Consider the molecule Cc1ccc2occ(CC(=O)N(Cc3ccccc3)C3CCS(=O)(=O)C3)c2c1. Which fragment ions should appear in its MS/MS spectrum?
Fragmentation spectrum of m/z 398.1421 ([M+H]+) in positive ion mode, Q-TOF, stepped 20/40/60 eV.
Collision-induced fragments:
High: m/z 91.055 [C7H7+], 145.066 [C10H9O+], 235.113
Mid: m/z 115.055 [C9H7+], 207.118, 226.090 [C11H16NO2S+], 398.143 [C22H24NO4S+]
Low: m/z 117.071 [C9H9+], 129.071 [C10H9+], 192.094, 202.079
